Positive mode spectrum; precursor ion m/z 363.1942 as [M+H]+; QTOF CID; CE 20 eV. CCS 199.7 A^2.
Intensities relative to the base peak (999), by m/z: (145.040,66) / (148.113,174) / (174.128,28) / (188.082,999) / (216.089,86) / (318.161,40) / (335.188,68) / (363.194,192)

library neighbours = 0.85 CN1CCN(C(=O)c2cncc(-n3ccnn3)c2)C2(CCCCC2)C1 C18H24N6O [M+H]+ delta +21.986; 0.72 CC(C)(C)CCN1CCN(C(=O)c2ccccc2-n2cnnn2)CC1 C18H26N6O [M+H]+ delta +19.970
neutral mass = 362.1855
candidate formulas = C17H23FN6O2 (+0.7 ppm), C20H22N6O (+3.9 ppm), C12H26N8O3S (+5.7 ppm), C19H29F3OS (-6.1 ppm), C17H28F2N2O2S (+8.2 ppm); 56 CHNOPSFCl formulas within 10 ppm
formula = C20H22N6O
fragments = 216.089 C10H10N5O+, 188.082 C10H10N3O+, 148.113 C10H14N+
groups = amide, secondary amine, benzene ring, pyridine, piperazine
smiles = CCc1ccc(C2CNCCN2C(=O)c2cncc(-n3ccnn3)c2)cc1
